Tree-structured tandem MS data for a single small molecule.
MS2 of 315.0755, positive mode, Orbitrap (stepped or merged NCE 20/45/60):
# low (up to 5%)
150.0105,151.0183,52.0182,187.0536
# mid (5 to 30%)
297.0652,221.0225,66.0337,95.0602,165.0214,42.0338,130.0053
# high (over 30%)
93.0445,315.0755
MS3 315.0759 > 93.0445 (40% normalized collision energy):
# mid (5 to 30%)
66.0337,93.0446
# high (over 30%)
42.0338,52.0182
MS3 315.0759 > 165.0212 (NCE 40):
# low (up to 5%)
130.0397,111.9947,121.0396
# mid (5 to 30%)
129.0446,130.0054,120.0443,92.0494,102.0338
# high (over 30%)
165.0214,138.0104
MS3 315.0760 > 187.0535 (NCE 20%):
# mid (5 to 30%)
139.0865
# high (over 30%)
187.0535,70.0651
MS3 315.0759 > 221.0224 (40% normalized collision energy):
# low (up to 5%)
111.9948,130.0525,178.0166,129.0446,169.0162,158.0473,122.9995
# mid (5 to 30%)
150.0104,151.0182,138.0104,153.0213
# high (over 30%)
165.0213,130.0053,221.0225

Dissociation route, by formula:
C14H12ClN6O+ -(C9H7ClN4O)-> C5H5N2+
C14H12ClN6O+ -(C5H6N2)-> C9H6ClN4O+
- Precursor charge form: [M+H]+
- Give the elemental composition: C14H11ClN6O
- Putative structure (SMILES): Cc1nccc(C(=O)Nc2ccn(-c3ncccc3Cl)n2)n1
